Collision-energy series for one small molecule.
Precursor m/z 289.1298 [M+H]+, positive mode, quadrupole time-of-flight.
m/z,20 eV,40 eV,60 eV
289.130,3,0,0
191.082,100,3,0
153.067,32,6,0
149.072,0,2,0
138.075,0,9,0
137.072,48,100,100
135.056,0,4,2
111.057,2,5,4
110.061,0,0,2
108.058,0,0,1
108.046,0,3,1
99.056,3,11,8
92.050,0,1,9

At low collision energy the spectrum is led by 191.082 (C10H11N2O2+); at high energy, 137.072 (C7H9N2O+) takes over.
Peak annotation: 191.082 C10H11N2O2+, 153.067 C7H9N2O2+, 137.072 C7H9N2O+, 99.056 C4H7N2O+. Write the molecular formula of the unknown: C14H16N4O3. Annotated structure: Cc1cc(NC(=O)CCn2nc3c(cc2=O)CCC3)no1.
